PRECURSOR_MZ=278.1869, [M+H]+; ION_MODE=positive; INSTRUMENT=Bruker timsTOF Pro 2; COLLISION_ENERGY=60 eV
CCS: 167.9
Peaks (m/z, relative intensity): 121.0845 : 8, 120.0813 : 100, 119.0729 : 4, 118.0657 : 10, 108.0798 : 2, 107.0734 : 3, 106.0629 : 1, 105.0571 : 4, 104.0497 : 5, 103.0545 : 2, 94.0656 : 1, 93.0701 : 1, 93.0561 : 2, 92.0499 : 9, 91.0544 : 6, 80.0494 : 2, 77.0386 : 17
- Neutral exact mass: 277.1790
- Which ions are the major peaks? 120.0813 C8H10N+, 118.0657 C8H8N+, 77.0386 C6H5+
- Identify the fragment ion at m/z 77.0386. C6H5+
- What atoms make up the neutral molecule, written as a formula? C15H23N3O2
- Structural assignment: CCC1COCCN1C(=O)NCCc1ccncc1C
